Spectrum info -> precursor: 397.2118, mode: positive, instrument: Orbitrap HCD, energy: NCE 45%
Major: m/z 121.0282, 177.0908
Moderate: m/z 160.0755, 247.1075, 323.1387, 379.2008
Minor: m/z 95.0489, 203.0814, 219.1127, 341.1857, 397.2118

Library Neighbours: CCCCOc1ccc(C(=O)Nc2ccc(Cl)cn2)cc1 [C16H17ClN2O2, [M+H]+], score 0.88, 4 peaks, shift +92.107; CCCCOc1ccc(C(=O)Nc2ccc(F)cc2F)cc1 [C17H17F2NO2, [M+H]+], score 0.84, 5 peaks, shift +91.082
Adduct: [M+H]+
Neutral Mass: 396.2049
Candidate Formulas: C15H32N4O6S (+0.7 ppm), C23H28N2O4 (-1.0 ppm), C15H30ClFN6O3 (-1.7 ppm), C16H30F6N2S (+2.9 ppm), C16H25FN8O3 (+2.9 ppm); 37 CHNOPSFCl formulas within 5 ppm
Formula: C23H28N2O4
Smiles: CCCCOc1ccc(C(=O)Nc2ccc(OC)c(N3CCCCC3=O)c2)cc1
